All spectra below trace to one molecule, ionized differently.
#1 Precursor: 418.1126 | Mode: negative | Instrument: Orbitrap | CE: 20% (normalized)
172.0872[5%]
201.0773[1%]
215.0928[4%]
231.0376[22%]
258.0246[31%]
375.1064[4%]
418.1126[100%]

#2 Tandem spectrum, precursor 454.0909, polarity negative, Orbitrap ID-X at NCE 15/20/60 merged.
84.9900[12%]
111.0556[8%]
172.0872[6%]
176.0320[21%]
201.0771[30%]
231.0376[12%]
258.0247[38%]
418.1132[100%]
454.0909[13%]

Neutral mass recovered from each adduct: 419.1199 from 418.1126 as [M-H]-; 419.1215 from 454.0909 as [M+Cl]-.
Chemical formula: C19H16F3N5O3. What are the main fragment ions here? from the [M+Cl]- precursor, 418.1132 C19H15F3N5O3-, 84.9900 CF3O-. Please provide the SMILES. O=C(Cn1nc(-c2cccnc2)n(C2CC2)c1=O)Nc1ccc(OC(F)(F)F)cc1.
